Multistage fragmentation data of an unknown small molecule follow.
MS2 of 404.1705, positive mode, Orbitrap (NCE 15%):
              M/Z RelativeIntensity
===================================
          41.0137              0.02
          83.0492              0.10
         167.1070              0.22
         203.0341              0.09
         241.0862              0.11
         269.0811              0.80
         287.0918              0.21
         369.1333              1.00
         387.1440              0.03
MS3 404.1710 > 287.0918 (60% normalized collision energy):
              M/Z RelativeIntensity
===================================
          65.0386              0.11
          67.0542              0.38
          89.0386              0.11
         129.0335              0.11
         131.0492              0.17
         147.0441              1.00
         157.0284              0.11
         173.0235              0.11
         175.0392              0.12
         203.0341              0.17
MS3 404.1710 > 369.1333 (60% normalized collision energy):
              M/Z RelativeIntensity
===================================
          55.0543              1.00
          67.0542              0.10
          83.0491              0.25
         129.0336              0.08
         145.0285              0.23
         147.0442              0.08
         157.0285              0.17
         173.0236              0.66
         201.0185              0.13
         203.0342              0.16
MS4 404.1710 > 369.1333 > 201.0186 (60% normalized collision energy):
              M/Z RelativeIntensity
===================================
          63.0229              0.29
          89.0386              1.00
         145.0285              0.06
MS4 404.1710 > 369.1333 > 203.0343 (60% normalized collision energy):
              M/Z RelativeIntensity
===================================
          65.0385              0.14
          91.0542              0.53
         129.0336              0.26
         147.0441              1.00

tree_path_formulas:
C21H26NO7+ -(C5H11NO2)-> C16H15O5+
C21H26NO7+ -(H5NO)-> C21H21O6+ -(C10H16O2)-> C11H5O4+
C21H26NO7+ -(H5NO)-> C21H21O6+ -(C10H14O2)-> C11H7O4+
1. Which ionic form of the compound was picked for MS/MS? [M+NH4]+
2. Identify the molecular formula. C21H22O7
3. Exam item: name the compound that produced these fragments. Tomasin
4. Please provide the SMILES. CC=C(C)C(=O)OC(COc1c2occc2cc2ccc(=O)oc12)C(C)(C)O
